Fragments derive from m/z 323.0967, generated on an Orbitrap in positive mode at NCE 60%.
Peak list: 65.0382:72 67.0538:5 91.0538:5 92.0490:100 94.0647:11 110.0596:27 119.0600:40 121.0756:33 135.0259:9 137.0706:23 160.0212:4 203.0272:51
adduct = [M+H]+
neutral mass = 322.0888
precursor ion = C17H15N4OS+
fragments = 203.0272 C10H7N2OS+, 121.0756 C7H9N2+, 119.0600 C7H7N2+
formula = C17H14N4OS
rdbe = 13
groups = amide; benzene ring; thiazole; pyrimidine
smiles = O=C(Nc1nc(-c2ccccc2)cs1)c1cc(C2CC2)ncn1
